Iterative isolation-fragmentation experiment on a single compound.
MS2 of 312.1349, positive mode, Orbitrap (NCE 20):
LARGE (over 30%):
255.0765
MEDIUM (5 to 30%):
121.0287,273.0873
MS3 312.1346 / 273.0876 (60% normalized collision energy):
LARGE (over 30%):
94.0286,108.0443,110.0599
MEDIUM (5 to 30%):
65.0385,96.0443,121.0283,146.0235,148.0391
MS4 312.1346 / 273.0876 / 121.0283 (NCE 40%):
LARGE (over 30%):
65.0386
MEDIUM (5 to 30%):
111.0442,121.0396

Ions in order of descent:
C17H18N3O3+, minus H7O2 gives C17H11N3O+
1. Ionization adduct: [M+H]+
2. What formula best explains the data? C17H17N3O3
3. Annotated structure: Cn1c(C(=O)Nc2ccc(C(=O)NC3CC3)cc2)cccc1=O
